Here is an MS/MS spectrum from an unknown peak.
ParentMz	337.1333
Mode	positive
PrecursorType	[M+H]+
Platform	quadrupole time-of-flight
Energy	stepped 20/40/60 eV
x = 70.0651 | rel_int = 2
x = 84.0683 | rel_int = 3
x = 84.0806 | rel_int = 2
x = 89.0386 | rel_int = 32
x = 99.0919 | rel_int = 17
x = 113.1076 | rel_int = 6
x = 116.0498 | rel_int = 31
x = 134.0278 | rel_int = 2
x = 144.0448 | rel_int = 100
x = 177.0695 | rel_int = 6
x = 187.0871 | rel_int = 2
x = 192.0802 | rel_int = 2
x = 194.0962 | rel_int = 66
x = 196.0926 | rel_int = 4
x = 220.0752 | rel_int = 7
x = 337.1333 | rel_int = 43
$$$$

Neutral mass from [M+H]+: 337.1333 - 1.0073 = 336.1260 Da.
The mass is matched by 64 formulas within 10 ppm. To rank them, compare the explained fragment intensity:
C13H14F2N8O +0.5 ppm, 100%
C15H20N4O3S +1.2 ppm, 100%
C18H16F4N2 +3.2 ppm, 100%
Although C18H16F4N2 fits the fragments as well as C15H20N4O3S does, the formula is C15H20N4O3S (+1.2 ppm, RDBE 8).
Fragment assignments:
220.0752 C7H14N3O3S+, loss of C8H7N
144.0448 C9H6NO+, loss of C6H15N3O2S
116.0498 C8H6N+, loss of C7H15N3O3S
113.1076 C6H13N2+, loss of C9H8N2O3S
99.0919 C5H11N2+, loss of C10H10N2O3S
Proposed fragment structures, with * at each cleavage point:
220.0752 *C(=O)N1CCN(CCS(N)(=O)=O)CC1
144.0448 *C(=O)c1cc2ccccc2[nH]1
116.0498 *c1cc2ccccc2[nH]1
113.1076 *CCN1CCN(*)CC1
Confirmed: NS(=O)(=O)CCN1CCN(C(=O)c2cc3ccccc3[nH]2)CC1 (C15H20N4O3S).
